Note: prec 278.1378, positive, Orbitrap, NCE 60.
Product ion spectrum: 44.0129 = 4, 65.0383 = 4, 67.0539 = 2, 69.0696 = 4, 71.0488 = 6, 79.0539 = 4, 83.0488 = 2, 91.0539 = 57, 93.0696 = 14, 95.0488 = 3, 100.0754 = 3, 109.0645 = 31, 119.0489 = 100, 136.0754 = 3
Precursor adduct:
[M+H]+
Looking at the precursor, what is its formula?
C15H20NO4+
Which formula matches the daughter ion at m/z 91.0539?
C7H7+
To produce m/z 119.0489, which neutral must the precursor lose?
C7H13NO3
What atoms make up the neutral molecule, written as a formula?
C15H19NO4
Ring/double-bond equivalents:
7
Structure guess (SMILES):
Cc1ccc(C(=O)NC2(CC(=O)O)CCOCC2)cc1
